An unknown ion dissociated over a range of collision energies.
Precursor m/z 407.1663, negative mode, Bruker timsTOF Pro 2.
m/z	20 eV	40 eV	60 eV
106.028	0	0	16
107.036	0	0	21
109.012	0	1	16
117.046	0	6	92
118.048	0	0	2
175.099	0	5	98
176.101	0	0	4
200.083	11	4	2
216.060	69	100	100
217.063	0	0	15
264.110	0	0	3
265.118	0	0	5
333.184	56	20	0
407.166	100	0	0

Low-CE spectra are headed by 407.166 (C21H23N6OS-); high-CE spectra are headed by 216.060 (C11H10N3S-).
In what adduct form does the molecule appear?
[M-H]-
Give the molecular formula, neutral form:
C21H24N6OS
Enter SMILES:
O=C(CSc1nc(C2CC2)n(-c2ccccc2)n1)Nc1ccnn1C1CCCC1
